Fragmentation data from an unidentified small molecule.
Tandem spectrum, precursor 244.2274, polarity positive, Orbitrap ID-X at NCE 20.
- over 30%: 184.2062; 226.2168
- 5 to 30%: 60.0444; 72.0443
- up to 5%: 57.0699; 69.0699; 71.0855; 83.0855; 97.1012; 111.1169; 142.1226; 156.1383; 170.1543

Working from [M+H]+: M = 244.2274 - 1.0073 = 243.2201 Da.
One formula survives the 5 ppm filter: C14H29NO2, +1.2 ppm off, RDBE 1.
Product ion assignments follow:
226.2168 C14H28NO+, loss of water (H2O)
184.2062 C12H26N+, loss of C2H4O2
111.1169 C8H15+, loss of C6H15NO2
97.1012 C7H13+, loss of C7H17NO2
72.0443 C3H6NO+, loss of C11H24O
60.0444 C2H6NO+, loss of C12H24O
Assigned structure CC(=O)NCCCCCCCCCC(C)(C)O; molecular formula C14H29NO2.
What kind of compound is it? Alcohols and polyols
